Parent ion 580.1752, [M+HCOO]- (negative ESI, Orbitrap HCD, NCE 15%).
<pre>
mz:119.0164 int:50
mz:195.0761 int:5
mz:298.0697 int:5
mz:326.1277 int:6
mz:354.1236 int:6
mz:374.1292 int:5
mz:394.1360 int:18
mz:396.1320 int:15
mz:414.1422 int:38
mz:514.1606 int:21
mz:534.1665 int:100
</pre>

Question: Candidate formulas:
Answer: C26H31FNO8P (-0.3 ppm), C23H29F4N3O5S (+1.1 ppm), C18H33ClF3N7O2S2 (-1.5 ppm); 224 CHNOPSFCl formulas within 5 ppm
Question: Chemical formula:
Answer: C23H29F4N3O5S
Question: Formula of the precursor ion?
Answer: C24H30F4N3O7S-
Question: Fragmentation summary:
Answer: 534.1665 C23H28F4N3O5S-; 354.1236 C17H16F4N3O-
Question: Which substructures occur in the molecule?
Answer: amide, sulfone, ketone, secondary amine, benzene ring, trifluoromethyl, aryl fluoride
Question: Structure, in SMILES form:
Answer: CCC(NC(=O)C(CS(=O)(=O)CC1CC1)NC(c1ccc(F)cc1)C(F)(F)F)C(=O)C(=O)NC1CC1
